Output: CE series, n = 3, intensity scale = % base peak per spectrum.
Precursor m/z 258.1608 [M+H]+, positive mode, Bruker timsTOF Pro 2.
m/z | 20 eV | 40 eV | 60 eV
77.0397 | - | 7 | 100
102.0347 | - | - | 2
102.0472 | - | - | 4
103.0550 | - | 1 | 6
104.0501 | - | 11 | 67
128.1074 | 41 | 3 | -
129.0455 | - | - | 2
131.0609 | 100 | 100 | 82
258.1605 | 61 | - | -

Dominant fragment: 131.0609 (C8H7N2+) at low energy, 77.0397 (C6H5+) at high energy.
fragments	131.0609 C8H7N2+, 128.1074 C7H14NO+, 77.0397 C6H5+
formula	C15H19N3O
smiles	c1ccc2c(CN3CCOCC34CCC4)n[nH]c2c1
